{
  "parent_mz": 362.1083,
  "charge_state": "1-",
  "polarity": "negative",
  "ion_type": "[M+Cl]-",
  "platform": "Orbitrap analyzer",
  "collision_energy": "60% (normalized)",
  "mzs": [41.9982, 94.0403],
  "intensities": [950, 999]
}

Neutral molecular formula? C18H18FN3O2. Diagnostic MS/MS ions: 41.9982 = cyanate. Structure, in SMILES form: NC(=O)c1cc(NC(=O)NC2(Cc3ccccc3)CC2)ccc1F.
